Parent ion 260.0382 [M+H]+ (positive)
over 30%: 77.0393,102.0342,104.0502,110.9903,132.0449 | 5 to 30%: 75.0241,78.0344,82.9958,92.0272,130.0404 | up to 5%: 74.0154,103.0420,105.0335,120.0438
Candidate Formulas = C5H11ClFN5O2S (+1.2 ppm), C11H3F2N5O (+1.4 ppm), C13H9NO3S (+2.4 ppm), C11H11F2NS2 (+3.2 ppm), C7H11F2NO5S (-6.5 ppm); 28 CHNOPSFCl formulas within 10 ppm
Formula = C13H9NO3S
Diagnostic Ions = 77.0393 = phenyl
Smiles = O=C(OCc1nc2ccccc2o1)c1ccsc1
Name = (1,3-benzoxazol-2-yl)methyl thiophene-3-carboxylate
Instrument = Bruker timsTOF Pro 2
Collision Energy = 60 eV
Ccs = 153.7
